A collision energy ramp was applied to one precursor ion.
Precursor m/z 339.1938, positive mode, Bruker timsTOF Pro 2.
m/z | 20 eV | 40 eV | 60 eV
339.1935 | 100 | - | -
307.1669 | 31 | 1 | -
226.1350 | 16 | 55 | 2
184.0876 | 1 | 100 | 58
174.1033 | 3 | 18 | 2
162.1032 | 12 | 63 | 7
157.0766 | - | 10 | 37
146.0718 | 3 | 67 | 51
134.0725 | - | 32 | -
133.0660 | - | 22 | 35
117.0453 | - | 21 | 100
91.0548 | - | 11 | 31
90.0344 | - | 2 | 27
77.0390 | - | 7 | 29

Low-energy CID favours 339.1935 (C18H23N6O+), whereas high-energy CID favours 117.0453 (C7H5N2+).
Note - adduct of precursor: [M+H]+. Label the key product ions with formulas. 307.1669 C17H19N6+; 226.1350 C14H16N3+; 184.0876 C11H10N3+; 174.1033 C10H12N3+; 162.1032 C9H12N3+; 157.0766 C10H9N2+; 146.0718 C8H8N3+; 134.0725 C7H8N3+. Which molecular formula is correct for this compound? C18H22N6O. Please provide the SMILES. COCc1n[nH]c(C2CN(c3nc(C#N)ccc3C)CC2C2CC2)n1.
